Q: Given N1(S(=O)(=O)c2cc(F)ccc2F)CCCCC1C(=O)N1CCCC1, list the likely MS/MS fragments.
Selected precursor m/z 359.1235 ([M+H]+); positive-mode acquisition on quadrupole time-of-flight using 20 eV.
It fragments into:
strong (>30%): 359.1246 [C16H21F2N2O3S+] 260.0560 [C11H12F2NO2S+]
medium (5-30%): 276.0507 [C11H12F2NO3S+] 263.9968 262.0530
weak (<5%): 309.0171 72.0810 [C4H10N+]
CCS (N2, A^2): 172.9
